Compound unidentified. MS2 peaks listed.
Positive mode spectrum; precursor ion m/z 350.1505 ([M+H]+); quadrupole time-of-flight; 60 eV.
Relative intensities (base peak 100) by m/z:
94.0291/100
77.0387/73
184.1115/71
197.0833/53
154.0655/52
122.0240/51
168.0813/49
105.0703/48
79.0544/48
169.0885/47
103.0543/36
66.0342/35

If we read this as [M+H]+, the neutral should be 350.1505 - 1.0073 = 349.1432 Da.
Of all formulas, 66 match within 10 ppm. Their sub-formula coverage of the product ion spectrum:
C13H19N9OS -0.3 ppm, 100%
C17H20FN3O4 -1.6 ppm, 100%
C20H19N3O3 +1.7 ppm, 100%
C10H17F2N9O3 +2.8 ppm, 100%
Result: C20H19N3O3 (+1.7 ppm, RDBE 13). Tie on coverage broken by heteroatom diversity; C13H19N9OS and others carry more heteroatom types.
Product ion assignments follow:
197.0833 C13H11NO+, loss of C7H9N2O2
184.1115 C13H14N+, loss of C7H6N2O3
168.0813 C12H10N+, loss of C8H10N2O3
154.0655 C11H8N+, loss of C9H12N2O3
122.0240 C6H4NO2+, loss of C14H16N2O
105.0703 C8H9+, loss of C12H11N3O3
94.0291 C5H4NO+, loss of C15H16N2O2
79.0544 C6H7+, loss of C14H13N3O3
77.0387 C6H5+, loss of C14H15N3O3; phenyl
Candidate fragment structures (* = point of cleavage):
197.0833 *c1ccnc(Oc2ccc(C)c(C)c2)c1
122.0240 *C(=O)c1cc[nH]c(=O)c1
105.0703 *c1ccc(C)c(C)c1
94.0291 *c1cc[nH]c(=O)c1
Spectrum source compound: Cc1ccc(Oc2cc(CNC(=O)c3cc[nH]c(=O)c3)ccn2)cc1C, C20H19N3O3.
